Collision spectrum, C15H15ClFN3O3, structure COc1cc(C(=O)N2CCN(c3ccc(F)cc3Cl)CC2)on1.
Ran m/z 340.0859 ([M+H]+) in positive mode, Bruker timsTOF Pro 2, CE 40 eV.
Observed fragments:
98.025 | 33
126.019 | 100 <C5H4NO3+>
136.057 | 27 <C8H7FN+>
137.064 | 47 <C8H8FN+>
172.033 | 86 <C8H8ClFN+>
195.077 | 43 <C9H11N2O3+>
247.052 | 16
297.045 | 32 <C13H11ClFN2O3+>
CCS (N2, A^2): 177.7
